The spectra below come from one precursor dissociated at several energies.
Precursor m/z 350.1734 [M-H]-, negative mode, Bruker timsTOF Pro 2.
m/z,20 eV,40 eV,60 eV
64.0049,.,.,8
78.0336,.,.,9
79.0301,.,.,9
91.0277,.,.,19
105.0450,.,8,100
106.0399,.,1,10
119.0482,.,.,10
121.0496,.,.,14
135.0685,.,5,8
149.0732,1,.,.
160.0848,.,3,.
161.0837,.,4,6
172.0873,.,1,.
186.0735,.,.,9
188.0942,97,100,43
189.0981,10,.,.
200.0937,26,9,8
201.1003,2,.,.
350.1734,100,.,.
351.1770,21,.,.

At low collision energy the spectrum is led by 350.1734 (C18H20N7O-); at high energy, 105.0450 (C6H5N2-) takes over.
1. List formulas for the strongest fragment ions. 200.0937 C10H10N5-, 188.0942 C9H10N5-, 106.0399 C5H4N3-, 105.0450 C6H5N2-, 91.0277 C5H3N2-
2. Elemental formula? C18H21N7O
3. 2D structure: CCc1cncc(C(=O)N2Cc3c[nH]nc3C(c3nnc(CC)[nH]3)C2)c1
4. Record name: 3-ethyl-5-[7-(5-ethyl-4H-1,2,4-triazol-3-yl)-2H,4H,5H,6H,7H-pyrazolo[4,3-c]pyridine-5-carbonyl]pyridine
